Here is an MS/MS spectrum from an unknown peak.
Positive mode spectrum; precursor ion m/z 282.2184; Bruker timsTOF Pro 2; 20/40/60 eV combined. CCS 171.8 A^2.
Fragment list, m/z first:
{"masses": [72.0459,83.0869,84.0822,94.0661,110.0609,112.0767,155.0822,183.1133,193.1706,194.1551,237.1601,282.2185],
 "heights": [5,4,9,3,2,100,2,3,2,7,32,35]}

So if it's [M+H]+, the molecule itself is 282.2184 - 1.0073 = 281.2111 Da.
A 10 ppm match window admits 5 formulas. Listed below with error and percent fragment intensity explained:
C8H27N9S +0.4 ppm, 34%
C15H27N3O2 +2.8 ppm, 100%
C10H28ClN7 +5.9 ppm, 22%
C8H24FN9O +8.3 ppm, 38%
C15H27N3O2 explains the most fragment signal, so it is taken as the formula (+2.8 ppm, 4 rings plus double bonds).
Breaking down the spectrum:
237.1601 C13H21N2O2+, loss of dimethylamine or ethylamine (C2H7N)
194.1551 C12H20NO+, loss of C3H8N2O
112.0767 C6H10NO+, loss of C9H18N2O
84.0822 C5H10N+, loss of C10H18N2O2; tetrahydropyridinium (piperidine type)
72.0459 C3H6NO+, loss of C12H22N2O
Suggested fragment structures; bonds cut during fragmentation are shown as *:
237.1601 *C(=O)N1CCC(C(=O)NC2CCCCC2)CC1
194.1551 *CCC(CC*)C(=O)NC1CCCCC1
84.0822 *C1CCN(*)CC1
72.0459 *C(=O)N(C)C
The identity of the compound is CN(C)C(=O)N1CCC(C(=O)NC2CCCCC2)CC1, formula C15H27N3O2.
